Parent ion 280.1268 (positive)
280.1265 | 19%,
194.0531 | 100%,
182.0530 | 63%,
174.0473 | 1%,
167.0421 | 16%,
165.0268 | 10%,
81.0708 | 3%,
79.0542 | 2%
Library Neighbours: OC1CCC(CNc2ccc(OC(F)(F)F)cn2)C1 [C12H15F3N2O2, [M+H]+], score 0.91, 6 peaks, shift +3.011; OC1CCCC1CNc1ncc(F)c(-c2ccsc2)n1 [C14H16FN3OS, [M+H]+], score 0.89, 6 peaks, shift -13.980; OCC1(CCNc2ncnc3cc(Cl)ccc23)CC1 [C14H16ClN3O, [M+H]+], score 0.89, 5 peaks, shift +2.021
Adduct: [M+H]+
Neutral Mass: 279.1183
Formula: C14H15F2N3O
Fragments: 194.0531 C9H6F2N3+, 182.0530 C8H6F2N3+, 167.0421 C8H5F2N2+, 165.0268 C8H3F2N2+, 81.0708 C6H9+
Smiles: C1(CNc2ncnc3cc(F)c(F)cc23)CCCOC1
Instrument: Bruker timsTOF Pro 2
Collision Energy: 40 eV
